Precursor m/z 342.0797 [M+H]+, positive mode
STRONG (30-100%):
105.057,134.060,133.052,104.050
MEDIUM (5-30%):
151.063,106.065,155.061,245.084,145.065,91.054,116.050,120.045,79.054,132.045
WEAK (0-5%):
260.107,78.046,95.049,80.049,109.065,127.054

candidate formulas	C18H15NO4S (+0.7 ppm), C16H17F2NOS2 (+1.4 ppm), C10H14ClF6N3O (-1.6 ppm), C19H11N5S (-3.2 ppm); 46 CHNOPSFCl formulas within 5 ppm
formula	C18H15NO4S
fragments	134.060 C8H8NO+; 133.052 C8H7NO+; 105.057 C7H7N+
groups	carboxylic acid, aniline nitrogen, sulfonamide, benzene ring
name	2-[methyl(1-naphthylsulfonyl)amino]benzoic acid
smiles	CN(c1ccccc1C(=O)O)S(=O)(=O)c1cccc2ccccc12
instrument	Orbitrap ID-X
collision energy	NCE 60
